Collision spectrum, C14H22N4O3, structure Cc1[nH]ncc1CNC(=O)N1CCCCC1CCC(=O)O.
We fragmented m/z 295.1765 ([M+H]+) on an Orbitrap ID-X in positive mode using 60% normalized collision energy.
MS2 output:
166.0861 3 C9H12NO2+
140.1067 100 C8H14NO+
138.0911 13 C8H12NO+
123.0801 4 C8H11O+
122.0961 5 C8H12N+
96.0804 4 C6H10N+
95.0852 12 C7H11+
95.0601 29 C5H7N2+
84.0441 3 C4H6NO+
83.0600 30 C4H7N2+
81.0696 7 C6H9+
70.0648 3 C4H8N+
68.0492 2 C4H6N+
67.0539 4 C5H7+
56.0129 4 C2H2NO+
55.0540 2 C4H7+
